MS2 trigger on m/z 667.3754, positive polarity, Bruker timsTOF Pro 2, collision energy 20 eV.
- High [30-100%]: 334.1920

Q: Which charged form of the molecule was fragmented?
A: [2M+H]+
Q: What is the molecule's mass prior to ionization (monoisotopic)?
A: 333.1841
Q: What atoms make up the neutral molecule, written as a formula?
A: C21H23N3O
Q: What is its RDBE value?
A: 12
